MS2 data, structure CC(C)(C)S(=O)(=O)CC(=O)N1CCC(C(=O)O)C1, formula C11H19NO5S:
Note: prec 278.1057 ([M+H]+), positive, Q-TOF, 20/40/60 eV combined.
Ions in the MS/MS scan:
70.065 [17](C4H8N+) 98.060 [26](C5H8NO+) 112.076 [26](C6H10NO+) 140.071 [100](C7H10NO2+)
142.050 [13](C6H8NO3+) 157.074 [12](C7H11NO3+) 158.081 [53](C7H12NO3+) 222.043 [26](C7H12NO5S+)
